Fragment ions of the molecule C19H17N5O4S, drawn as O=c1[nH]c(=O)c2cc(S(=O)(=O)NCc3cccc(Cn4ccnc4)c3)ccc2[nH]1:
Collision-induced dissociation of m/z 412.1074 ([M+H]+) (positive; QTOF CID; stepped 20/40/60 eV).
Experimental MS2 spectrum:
(118.065,12) C8H8N+; (165.071,7); (171.092,9) C11H11N2+; (180.082,10); (194.097,14); (208.077,19); (251.082,11); (265.097,18); (278.092,7); (280.108,7); (344.069,21) C16H14N3O4S+; (412.108,100) C19H18N5O4S+
Collision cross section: 188.6
